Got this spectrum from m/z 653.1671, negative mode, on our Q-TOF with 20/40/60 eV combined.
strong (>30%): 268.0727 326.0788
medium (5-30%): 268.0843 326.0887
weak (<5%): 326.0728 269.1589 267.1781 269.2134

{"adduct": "[2M-H]-", "formula": "C15H18ClNO5", "precursor_ion": "C30H35Cl2N2O10-", "groups": "carboxylic acid, amide, benzene ring, aryl chloride", "name": "2-[2-chloro-4-(2-methyloxane-4-amido)phenoxy]acetic acid", "smiles": "CC1CC(C(=O)Nc2ccc(OCC(=O)O)c(Cl)c2)CCO1"}
